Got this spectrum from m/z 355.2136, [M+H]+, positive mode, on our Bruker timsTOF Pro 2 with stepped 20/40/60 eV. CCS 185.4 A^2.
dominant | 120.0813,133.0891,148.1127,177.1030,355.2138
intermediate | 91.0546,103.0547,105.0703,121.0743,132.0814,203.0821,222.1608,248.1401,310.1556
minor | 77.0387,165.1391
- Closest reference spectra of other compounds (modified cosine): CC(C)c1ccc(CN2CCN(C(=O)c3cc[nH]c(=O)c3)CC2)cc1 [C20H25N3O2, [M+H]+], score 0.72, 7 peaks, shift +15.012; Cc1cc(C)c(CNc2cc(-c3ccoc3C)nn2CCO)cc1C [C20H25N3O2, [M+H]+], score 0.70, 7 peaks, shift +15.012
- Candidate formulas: C20H26N4O2 (+2.1 ppm), C10H24F2N10O2 (+3.2 ppm), C10H30N10S2 (-9.3 ppm); 39 CHNOPSFCl formulas within 10 ppm
- Molecular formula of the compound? C20H26N4O2
- Identified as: 2-[(benzylcarbamoyl)amino]-N-[2-(dimethylamino)-1-phenylethyl]acetamide
- Identify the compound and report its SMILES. CN(C)CC(NC(=O)CNC(=O)NCc1ccccc1)c1ccccc1
